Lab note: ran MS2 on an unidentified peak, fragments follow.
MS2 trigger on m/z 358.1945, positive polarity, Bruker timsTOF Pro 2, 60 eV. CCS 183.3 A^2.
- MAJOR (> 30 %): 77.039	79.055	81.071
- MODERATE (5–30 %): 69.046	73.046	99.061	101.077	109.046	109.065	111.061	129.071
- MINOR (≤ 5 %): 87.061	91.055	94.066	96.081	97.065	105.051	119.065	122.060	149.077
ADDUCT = [M+H]+
FORMULA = C17H25F2N3O3
GROUPS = amide, alcohol, pyrazole
NAME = rac-4-(1,1-difluoroethyl)-N-[(1R,2R)-2-hydroxy-4-[(1H-pyrazol-1-yl)methyl]cyclopentyl]oxane-4-carboxamide
SMILES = CC(F)(F)C1(C(=O)NC2CC(Cn3cccn3)CC2O)CCOCC1
